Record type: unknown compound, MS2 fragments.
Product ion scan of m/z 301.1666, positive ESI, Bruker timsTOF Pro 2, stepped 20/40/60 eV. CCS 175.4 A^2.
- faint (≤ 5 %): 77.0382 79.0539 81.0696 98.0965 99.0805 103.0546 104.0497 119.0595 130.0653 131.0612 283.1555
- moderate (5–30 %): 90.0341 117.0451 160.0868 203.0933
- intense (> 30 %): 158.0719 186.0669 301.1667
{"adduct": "[M+H]+", "formula": "C16H20N4O2", "smiles": "Cc1nnc(-c2ccc(C(=O)NC3CCOC3(C)C)cc2)[nH]1", "name": "N-(2,2-dimethyloxolan-3-yl)-4-(5-methyl-4H-1,2,4-triazol-3-yl)benzamide"}
